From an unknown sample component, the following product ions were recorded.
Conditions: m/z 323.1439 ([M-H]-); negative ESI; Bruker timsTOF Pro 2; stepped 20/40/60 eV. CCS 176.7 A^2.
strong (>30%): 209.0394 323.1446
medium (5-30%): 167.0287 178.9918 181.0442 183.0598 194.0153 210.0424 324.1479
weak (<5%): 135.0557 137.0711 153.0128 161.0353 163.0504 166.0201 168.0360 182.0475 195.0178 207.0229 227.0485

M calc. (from [M-H]-): 323.1439 + 1.0073 = 324.1512 Da
Candidates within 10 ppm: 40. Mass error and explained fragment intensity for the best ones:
C16H24N2O3S +1.3 ppm, 89%
C15H26ClFO4 +2.5 ppm, 85%
C13H22F2N2O5 +4.6 ppm, 87%
C12H20N8OS +9.6 ppm, 89%
Same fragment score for C16H24N2O3S and C12H20N8OS; reported formula C16H24N2O3S (error +1.3 ppm, RDBE 6).
With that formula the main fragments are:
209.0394 C9H9N2O2S-, loss of C7H14O
194.0153 C8H6N2O2S-, loss of C8H17O
183.0598 C8H11N2OS-, loss of C8H12O2
181.0442 C8H9N2OS-, loss of C8H14O2
167.0287 C7H7N2OS-, loss of C9H16O2
Interpreted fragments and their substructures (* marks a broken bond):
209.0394 *C(=O)CCc1c(C)nc(SC)[nH]c1=O
183.0598 *CCc1c(C)nc(SC)[nH]c1=O
181.0442 *CCc1c(C)nc(SC)[nH]c1=O
167.0287 *Cc1c(C)nc(SC)[nH]c1=O
Confirmed: S(C)c1nc(C)c(CCC(=O)OC2CCCCCC2)c(=O)[nH]1 (C16H24N2O3S).
